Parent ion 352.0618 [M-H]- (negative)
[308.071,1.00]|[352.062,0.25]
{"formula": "C14H15N3O6S", "precursor_ion": "C14H14N3O6S-", "fragments": "308.071 C13H14N3O4S-", "rdbe": "9", "name": "4-(3,4-dihydro-2H-1,5-benzodioxepine-7-sulfonamido)-1-methyl-1H-pyrazole-5-carboxylic acid", "smiles": "Cn1ncc(NS(=O)(=O)c2ccc3c(c2)OCCCO3)c1C(=O)O", "instrument": "Bruker timsTOF Pro 2", "collision_energy": "20 eV", "ccs": "165.7"}
